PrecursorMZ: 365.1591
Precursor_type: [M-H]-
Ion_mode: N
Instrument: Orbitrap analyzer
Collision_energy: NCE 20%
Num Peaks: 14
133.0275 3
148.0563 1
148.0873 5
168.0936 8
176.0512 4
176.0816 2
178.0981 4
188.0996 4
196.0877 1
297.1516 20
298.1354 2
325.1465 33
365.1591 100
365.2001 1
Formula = C18H21F3N4O
Groups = urea, benzene ring, pyrazole, aryl fluoride
Smiles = CC(C)Cn1ncc(NC(=O)N2CCc3cc(F)ccc3C2)c1C(F)F
